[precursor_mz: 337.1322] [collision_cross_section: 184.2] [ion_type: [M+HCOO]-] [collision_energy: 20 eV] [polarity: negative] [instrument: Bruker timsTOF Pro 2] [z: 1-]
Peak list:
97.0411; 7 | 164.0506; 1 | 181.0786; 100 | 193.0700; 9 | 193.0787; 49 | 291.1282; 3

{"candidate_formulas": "C14H17FN4O2 (+1.5 ppm), C9H18ClFN8 (+4.4 ppm), C17H16N4O (+5.4 ppm); 22 CHNOPSFCl formulas within 10 ppm", "formula": "C14H17FN4O2", "smiles": "Cc1noc(CCNC(=O)NC(C)c2ccc(F)cc2)n1", "name": "1-[1-(4-fluorophenyl)ethyl]-3-[2-(3-methyl-1,2,4-oxadiazol-5-yl)ethyl]urea"}
